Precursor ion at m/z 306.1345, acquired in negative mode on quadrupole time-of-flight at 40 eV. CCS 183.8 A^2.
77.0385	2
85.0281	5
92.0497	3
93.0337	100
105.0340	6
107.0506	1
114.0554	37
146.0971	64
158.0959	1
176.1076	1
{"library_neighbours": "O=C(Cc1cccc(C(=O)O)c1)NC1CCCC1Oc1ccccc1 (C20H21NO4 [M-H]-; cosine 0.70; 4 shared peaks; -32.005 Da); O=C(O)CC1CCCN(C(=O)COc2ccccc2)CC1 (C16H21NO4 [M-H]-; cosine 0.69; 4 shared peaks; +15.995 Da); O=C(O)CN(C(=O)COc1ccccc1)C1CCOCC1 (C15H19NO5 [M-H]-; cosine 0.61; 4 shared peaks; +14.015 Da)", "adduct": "[M-H]-", "neutral_mass": "307.1420", "formula": "C16H21NO5", "precursor_ion": "C16H20NO5-", "rdbe": "7", "name": "1-(3-hydroxy-3-methyl-2-phenoxybutanoyl)-3-methylazetidine-3-carboxylic acid", "smiles": "CC1(C(=O)O)CN(C(=O)C(Oc2ccccc2)C(C)(C)O)C1"}
